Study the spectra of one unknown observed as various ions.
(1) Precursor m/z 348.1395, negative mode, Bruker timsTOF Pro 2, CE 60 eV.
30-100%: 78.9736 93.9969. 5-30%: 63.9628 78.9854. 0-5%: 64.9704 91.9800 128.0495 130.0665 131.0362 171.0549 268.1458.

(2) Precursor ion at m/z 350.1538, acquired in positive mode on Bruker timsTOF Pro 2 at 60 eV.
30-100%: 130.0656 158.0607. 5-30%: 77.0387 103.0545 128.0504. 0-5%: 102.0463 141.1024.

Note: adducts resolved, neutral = 349.1468 from 348.1395 as [M-H]-, 349.1465 from 350.1538 as [M+H]+.
formula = C17H23N3O3S
fragments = from the [M+H]+ precursor, 158.0607 C10H8NO+, 130.0656 C9H8N+, 128.0504 C9H6N+, 77.0387 C6H5+
smiles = Cn1cc(C(=O)N2CCCCC2CNS(C)(=O)=O)c2ccccc21
